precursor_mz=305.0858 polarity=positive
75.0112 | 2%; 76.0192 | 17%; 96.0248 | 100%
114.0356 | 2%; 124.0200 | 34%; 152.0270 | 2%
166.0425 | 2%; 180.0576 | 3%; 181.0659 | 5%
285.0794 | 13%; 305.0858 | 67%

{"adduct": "[M+H]+", "neutral_mass": "304.0779", "formula": "C16H14ClFN2O", "neutral_losses": "FH (hydrogen fluoride) to 285.0794", "rdbe": "10", "smiles": "O=C(c1ncccc1F)N1CCCCc2cc(Cl)ccc21", "instrument": "Bruker timsTOF Pro 2", "collision_energy": "20/40/60 eV combined", "ccs": "165.2"}
